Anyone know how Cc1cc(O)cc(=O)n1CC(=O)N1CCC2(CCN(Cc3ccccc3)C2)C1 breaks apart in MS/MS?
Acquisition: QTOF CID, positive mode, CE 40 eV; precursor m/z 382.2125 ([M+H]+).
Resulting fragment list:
84.0455/79 C4H6NO+|91.0555/162 C7H7+|134.0970/54 C9H12N+|138.0557/423 C7H8NO2+|166.0506/999 C8H8NO3+|188.1443/94 C13H18N+|217.1710/450 C14H21N2+|256.0980/114 C15H14NO3+
CCS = 189.2
